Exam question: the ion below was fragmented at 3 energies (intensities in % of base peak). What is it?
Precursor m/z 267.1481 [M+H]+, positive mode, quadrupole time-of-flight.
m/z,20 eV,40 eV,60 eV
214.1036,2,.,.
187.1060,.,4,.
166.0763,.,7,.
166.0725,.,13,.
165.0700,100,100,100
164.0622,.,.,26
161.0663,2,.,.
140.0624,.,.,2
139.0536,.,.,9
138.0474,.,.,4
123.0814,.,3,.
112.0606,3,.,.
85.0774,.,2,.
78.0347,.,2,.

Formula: C17H18N2O
Smiles: CCNC(=O)CNC1c2ccccc2-c2ccccc21
